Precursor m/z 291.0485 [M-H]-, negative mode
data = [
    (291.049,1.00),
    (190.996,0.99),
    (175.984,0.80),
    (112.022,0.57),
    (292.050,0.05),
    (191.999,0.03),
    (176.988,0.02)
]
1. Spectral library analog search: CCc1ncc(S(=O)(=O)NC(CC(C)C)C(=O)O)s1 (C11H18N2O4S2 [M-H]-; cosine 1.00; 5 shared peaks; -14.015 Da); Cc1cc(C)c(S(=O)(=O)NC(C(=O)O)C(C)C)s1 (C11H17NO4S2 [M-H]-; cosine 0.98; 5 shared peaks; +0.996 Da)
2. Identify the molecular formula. C10H16N2O4S2
3. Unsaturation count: 4
4. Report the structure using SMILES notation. CCc1ncc(S(=O)(=O)NC(C(=O)O)C(C)C)s1
5. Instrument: Bruker timsTOF Pro 2
6. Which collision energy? 20 eV
7. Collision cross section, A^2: 161.8
